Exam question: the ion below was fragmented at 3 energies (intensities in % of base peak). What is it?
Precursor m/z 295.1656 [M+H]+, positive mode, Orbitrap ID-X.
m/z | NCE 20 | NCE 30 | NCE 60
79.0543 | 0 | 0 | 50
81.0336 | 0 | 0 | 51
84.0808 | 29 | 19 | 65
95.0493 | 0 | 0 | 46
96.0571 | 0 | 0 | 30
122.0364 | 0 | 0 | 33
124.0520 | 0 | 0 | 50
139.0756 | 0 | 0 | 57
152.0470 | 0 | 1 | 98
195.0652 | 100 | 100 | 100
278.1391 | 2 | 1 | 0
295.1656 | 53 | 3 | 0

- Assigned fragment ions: 195.0652 C10H11O4+; 152.0470 C8H8O3+; 139.0756 C8H11O2+; 124.0520 C7H8O2+; 122.0364 C7H6O2+; 96.0571 C6H8O+; 95.0493 C6H7O+; 84.0808 C5H10N+
- Which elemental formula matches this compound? C15H22N2O4
- Chemical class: Anisoles
- Canonical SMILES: COc1c(OC)cc(C(=O)NC2CCCNC2)cc1OC
- Identified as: troxipide
